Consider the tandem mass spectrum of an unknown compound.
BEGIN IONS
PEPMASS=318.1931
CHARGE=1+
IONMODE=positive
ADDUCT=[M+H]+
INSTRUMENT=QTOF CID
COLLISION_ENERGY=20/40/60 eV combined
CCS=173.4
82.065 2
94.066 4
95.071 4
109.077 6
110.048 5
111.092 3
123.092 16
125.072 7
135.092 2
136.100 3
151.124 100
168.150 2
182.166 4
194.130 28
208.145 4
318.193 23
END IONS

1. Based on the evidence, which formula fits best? C16H23N5O2
2. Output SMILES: COc1ncccc1NC(=O)NC(C)Cc1c(C)nn(C)c1C
